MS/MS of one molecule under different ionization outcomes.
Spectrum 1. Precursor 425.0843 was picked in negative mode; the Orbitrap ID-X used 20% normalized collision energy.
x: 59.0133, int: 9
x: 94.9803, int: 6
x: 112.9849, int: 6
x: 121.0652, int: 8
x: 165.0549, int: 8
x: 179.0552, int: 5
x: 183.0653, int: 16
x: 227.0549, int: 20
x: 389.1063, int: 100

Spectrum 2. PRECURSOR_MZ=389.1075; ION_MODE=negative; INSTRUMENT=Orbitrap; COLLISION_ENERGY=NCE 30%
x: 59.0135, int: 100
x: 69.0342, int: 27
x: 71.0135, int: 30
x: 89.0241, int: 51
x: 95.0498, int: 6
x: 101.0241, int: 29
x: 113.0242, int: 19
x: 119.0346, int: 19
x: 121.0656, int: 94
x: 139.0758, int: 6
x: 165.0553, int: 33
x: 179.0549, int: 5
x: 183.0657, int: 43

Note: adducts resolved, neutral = 390.1149 from 425.0843 as [M+Cl]-; 390.1148 from 389.1075 as [M-H]-.
Formula	C16H22O11
Fragments	from the [M-H]- precursor, 183.0657 C9H11O4-; 165.0553 C9H9O3-; 121.0656 C8H9O-; 89.0241 C3H5O3-; 59.0135 C2H3O2-
Class	Organooxygen compounds
Smiles	CC1OC(=O)CC2C(C(=O)O)=COC(OC3OC(CO)C(O)C(O)C3O)C12
